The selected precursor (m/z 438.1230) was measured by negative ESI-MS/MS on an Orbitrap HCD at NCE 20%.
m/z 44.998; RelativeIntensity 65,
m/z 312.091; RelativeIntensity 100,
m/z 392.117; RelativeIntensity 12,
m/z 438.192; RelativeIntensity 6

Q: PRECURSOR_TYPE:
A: [M+HCOO]-
Q: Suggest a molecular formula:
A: C19H23NO6S
Q: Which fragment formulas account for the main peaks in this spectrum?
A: 392.117 C19H22NO6S-; 312.091 C14H18NO5S-
Q: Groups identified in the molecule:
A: amide; sulfone; methoxy; benzene ring; pyrrolidine; furan
Q: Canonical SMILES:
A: COc1ccc(CC(=O)N2CCC(S(=O)(=O)Cc3ccco3)C2)cc1OC
